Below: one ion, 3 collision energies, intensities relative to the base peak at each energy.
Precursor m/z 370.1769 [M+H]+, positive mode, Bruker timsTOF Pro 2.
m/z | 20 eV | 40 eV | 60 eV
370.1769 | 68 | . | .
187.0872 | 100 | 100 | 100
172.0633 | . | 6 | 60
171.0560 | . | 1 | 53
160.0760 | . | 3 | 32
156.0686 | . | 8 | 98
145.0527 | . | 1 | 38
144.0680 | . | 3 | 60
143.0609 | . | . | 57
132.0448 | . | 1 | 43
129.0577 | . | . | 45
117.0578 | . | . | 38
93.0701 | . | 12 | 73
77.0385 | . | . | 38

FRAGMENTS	187.0872 C11H11N2O+; 172.0633 C10H8N2O+; 171.0560 C10H7N2O+; 160.0760 C10H10NO+; 156.0686 C10H8N2+; 145.0527 C9H7NO+; 144.0680 C9H8N2+; 143.0609 C9H7N2+
FORMULA	C20H23N3O4
SMILES	COc1ccc(-n2ccc(CNC(=O)C34CCC(C(=O)O)(CC3)C4)n2)cc1
